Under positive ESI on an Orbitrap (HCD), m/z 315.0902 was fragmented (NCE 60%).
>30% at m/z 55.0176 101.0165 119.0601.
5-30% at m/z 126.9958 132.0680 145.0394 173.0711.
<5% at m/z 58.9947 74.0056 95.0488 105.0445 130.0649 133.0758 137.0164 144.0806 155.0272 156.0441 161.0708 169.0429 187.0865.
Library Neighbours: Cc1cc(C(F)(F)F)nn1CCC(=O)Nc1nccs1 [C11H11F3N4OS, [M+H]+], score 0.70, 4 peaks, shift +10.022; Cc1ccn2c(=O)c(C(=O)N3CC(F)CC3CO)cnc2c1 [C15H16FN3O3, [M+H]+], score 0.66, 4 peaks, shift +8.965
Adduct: [M+H]+
Neutral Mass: 314.0837
Formula: C15H14N4O2S
Fragments: 119.0601 C7H7N2+; 101.0165 C3H5N2S+; 55.0176 C3H3O+
Smiles: C(CCC(=O)Nc1nccs1)c1nc(-c2ccccc2)no1
